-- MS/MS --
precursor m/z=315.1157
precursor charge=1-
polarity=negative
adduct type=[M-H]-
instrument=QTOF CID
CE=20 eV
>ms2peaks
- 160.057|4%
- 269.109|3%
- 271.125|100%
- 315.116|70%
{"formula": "C17H17FN2O3", "precursor_ion": "C17H16FN2O3-", "smiles": "c1cc2cc(C(=O)N3CCCCC3C(=O)O)c(C)nc2cc1F"}
